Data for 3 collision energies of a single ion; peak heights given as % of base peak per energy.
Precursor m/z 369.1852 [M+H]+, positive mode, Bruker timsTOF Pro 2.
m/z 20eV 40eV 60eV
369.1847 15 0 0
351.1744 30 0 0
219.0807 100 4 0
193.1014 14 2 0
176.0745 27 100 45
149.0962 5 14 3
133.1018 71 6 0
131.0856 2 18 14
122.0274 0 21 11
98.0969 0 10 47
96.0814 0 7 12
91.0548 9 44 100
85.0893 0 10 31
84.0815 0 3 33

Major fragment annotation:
351.1744 C18H27N2O3S+, 176.0745 C7H14NO2S+, 149.0962 C10H13O+, 133.1018 C10H13+, 131.0856 C10H11+, 122.0274 C3H8NO2S+, 98.0969 C6H12N+, 96.0814 C6H10N+
Which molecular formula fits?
C18H28N2O4S
Canonical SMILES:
OC(C)(C(=O)NCC1CCN(S(C)(=O)=O)CC1)C(C)c1ccccc1
